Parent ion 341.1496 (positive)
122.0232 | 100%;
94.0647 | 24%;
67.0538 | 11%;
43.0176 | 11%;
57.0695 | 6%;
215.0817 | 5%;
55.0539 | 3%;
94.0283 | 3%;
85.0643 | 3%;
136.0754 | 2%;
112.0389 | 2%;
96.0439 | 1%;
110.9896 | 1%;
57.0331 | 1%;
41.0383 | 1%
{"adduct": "[M+H]+", "formula": "C19H20N2O4", "fragments": "122.0232 C6H4NO2+; 94.0647 C6H8N+; 67.0538 C5H7+; 57.0695 C4H9+; 43.0176 C2H3O+", "groups": "amide, ketone, benzene ring, pyridine", "smiles": "CC(=O)c1cccc(NC(=O)c2ccc(OC3CCOCC3)nc2)c1", "instrument": "Orbitrap ID-X", "collision_energy": "60% (normalized)"}
